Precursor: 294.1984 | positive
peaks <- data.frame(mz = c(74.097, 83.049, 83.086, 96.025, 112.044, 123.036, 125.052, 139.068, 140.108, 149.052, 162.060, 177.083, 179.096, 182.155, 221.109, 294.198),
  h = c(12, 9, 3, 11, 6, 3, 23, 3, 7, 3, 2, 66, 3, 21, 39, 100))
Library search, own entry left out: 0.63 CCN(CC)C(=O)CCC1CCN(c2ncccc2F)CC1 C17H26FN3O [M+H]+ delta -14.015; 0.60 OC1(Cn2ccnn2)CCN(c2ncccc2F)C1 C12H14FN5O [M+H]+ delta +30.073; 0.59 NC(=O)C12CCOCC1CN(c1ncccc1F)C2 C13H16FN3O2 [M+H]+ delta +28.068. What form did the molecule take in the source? [M+H]+. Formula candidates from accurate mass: C13H25F2N3O2 (-1.2 ppm), C16H24FN3O (+2.7 ppm), C14H29FNO2P (-3.0 ppm), C16H27N3S (-4.9 ppm), C19H23N3 (+6.6 ppm); 10 CHNOPSFCl formulas within 10 ppm. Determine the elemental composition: C16H24FN3O. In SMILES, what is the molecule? CC(C)N(C)C(=O)CC1CCN(c2ncccc2F)CC1. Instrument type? Bruker timsTOF Pro 2. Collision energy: stepped 20/40/60 eV. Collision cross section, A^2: 166.2.
